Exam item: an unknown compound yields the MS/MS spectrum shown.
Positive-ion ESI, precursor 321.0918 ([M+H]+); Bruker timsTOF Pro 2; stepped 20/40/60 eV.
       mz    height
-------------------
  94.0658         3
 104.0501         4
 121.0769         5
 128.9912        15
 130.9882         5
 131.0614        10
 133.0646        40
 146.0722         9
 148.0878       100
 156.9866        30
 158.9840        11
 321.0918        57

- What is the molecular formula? C15H14ClFN4O
- Putative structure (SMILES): Nc1ccc(C2CCCN2C(=O)c2ccc(F)cc2Cl)nn1
